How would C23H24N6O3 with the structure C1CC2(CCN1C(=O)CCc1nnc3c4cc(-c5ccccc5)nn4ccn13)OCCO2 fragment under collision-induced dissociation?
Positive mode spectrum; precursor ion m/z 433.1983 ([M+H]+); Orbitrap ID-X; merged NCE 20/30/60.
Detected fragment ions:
55.0540;10% [C4H7+] 83.0488;87% [C5H7O+] 248.0931;68% [C14H10N5+] 262.1089;5% [C15H12N5+] 290.1040;100% [C16H12N5O+] 307.1305;41% [C16H15N6O+]
319.1303;5% [C17H15N6O+] 433.1983;64% [C23H25N6O3+]
